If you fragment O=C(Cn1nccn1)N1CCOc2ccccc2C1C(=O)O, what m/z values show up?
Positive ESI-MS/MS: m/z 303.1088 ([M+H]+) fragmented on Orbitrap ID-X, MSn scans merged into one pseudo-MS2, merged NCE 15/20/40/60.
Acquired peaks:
strong (over 30%) at m/z 148.0755; 257.1033.
medium (5 to 30%) at m/z 77.0385 [C6H5+]; 82.0398 [C3H4N3+]; 91.0541 [C7H7+]; 95.0490 [C6H7O+]; 131.0490; 153.0770.
weak (up to 5%) at m/z 103.0541; 120.0443.
